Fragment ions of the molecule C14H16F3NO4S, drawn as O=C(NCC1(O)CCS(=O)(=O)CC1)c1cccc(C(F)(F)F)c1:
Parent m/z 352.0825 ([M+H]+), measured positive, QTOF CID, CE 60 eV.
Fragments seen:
intense	173.021 / 145.027
moderate	173.032
